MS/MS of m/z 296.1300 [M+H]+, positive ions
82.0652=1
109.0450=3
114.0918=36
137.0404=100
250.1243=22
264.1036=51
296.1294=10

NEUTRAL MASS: 295.1220
FORMULA: C15H18FNO4
FRAGMENTS: 264.1036 C14H15FNO3+; 137.0404 C8H6FO+; 114.0918 C6H12NO+
SMILES: COCC1(C(=O)O)CCCN1C(=O)c1cc(F)ccc1C
INSTRUMENT: Bruker timsTOF Pro 2
COLLISION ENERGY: 20 eV
CCS: 160.6
